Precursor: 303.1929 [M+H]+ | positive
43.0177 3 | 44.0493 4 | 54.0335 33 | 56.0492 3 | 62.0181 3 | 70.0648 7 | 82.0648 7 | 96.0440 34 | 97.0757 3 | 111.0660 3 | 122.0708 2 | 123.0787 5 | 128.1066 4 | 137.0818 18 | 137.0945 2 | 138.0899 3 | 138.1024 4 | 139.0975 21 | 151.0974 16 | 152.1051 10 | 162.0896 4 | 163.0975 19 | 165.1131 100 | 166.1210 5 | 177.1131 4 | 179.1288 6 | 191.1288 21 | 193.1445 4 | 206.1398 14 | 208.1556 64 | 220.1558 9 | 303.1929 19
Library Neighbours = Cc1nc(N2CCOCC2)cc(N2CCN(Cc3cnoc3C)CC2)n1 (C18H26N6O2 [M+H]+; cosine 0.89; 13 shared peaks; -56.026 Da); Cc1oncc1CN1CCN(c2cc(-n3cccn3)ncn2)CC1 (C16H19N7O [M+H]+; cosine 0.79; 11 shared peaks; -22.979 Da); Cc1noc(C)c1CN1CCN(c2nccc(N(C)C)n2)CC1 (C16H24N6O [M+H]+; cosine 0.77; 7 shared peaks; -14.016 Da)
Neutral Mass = 302.1855
Candidate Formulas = C15H22N6O (+0.4 ppm), C17H25F3O (-0.4 ppm), C10H22F4N6 (+4.7 ppm); 9 CHNOPSFCl formulas within 5 ppm
Formula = C15H22N6O
Precursor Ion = C15H23N6O+
Fragments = 208.1556 C10H18N5+; 191.1288 C10H15N4+; 165.1131 C8H13N4+; 163.0975 C8H11N4+; 139.0975 C6H11N4+; 137.0818 C6H9N4+; 96.0440 C5H6NO+; 54.0335 C3H4N+
Smiles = C(C)Nc1nccc(N2CCN(Cc3cnoc3C)CC2)n1
Instrument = Orbitrap ID-X
Collision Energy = 45% (normalized)
